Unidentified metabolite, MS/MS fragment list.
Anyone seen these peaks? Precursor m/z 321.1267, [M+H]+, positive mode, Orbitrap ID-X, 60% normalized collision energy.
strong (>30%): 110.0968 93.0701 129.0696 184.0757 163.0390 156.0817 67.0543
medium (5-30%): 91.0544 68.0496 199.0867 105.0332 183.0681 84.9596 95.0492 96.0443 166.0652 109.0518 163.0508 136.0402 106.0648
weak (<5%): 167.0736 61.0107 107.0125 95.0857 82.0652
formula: C16H20N2O3S
smiles: CSC1CC2CCC(C1)N2C(=O)Nc1ccc2c(c1)OCO2
